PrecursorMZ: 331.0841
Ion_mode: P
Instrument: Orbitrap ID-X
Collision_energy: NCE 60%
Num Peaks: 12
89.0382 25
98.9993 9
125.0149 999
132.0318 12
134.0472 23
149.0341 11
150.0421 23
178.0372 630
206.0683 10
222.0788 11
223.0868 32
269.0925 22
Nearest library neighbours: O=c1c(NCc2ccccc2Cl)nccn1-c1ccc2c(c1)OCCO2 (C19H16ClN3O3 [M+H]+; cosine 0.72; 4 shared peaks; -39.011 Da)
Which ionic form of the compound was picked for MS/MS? [M+H]+
Top-ranked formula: C17H15ClN2O3
Assigned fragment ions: 223.0868 C14H11N2O+; 178.0372 C8H6N2O3+; 125.0149 C7H6Cl+
Do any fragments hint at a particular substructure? 125.0149 = chlorobenzyl
Connectivity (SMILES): CCOC(=O)c1cn2cccc(OCc3ccc(Cl)cc3)c2n1
